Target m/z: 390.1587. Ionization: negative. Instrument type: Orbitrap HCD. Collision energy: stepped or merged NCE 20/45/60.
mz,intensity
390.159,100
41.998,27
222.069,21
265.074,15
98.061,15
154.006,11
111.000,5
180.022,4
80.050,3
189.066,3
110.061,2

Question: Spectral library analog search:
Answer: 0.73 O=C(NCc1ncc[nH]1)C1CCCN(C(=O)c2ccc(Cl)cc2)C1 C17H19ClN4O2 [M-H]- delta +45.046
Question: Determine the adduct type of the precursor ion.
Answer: [M-H]-
Question: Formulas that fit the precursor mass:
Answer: C20H26ClN3O3 (-0.7 ppm), C18H22FN5O4 (+1.0 ppm), C12H23FN9O3P (+3.6 ppm), C19H23F2N5S (+4.5 ppm); 51 CHNOPSFCl formulas within 5 ppm
Question: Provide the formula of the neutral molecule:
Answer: C20H26ClN3O3
Question: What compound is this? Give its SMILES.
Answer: CC(C)N1CC(NC(=O)C2CCCN(C(=O)c3ccc(Cl)cc3)C2)CC1=O
